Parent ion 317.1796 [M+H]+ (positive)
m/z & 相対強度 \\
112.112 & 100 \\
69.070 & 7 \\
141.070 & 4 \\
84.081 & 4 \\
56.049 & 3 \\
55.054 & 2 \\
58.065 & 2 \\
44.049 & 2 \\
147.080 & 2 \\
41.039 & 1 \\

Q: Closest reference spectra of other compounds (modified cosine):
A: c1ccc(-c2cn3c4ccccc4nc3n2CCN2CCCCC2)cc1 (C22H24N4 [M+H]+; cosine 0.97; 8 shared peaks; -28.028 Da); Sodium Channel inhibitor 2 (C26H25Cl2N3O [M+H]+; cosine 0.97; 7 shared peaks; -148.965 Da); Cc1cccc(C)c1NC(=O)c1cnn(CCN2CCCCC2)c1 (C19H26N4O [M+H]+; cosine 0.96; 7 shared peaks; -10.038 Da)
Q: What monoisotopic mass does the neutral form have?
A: 316.1722
Q: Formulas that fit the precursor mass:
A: C18H30Cl2 (-0.4 ppm), C17H24N4S (+0.5 ppm), C12H27F2N2O3P (-1.3 ppm), C16H26ClFN2O (+1.8 ppm), C13H27ClF2N2O2 (-1.9 ppm); 11 CHNOPSFCl formulas within 5 ppm
Q: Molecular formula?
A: C17H24N4S
Q: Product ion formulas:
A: 112.112 C7H14N+, 84.081 C5H10N+, 69.070 C5H9+, 56.049 C3H6N+
Q: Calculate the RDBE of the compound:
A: 8
Q: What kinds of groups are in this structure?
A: tertiary amine, thioether, benzene ring, piperidine
Q: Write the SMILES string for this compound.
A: Cc1ccc(-c2nnc(SCCN3CCCCC3)n2C)cc1
Q: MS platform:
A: Orbitrap ID-X
Q: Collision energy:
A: NCE 60%
